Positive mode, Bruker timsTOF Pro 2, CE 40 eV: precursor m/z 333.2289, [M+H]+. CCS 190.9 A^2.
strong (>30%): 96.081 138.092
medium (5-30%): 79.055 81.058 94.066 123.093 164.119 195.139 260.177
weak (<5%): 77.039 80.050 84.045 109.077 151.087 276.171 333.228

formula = C18H28N4O2
rdbe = 7
smiles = Cc1nn(Cc2ncc(C(C)(C)C)o2)c(C)c1C1COCCN1C
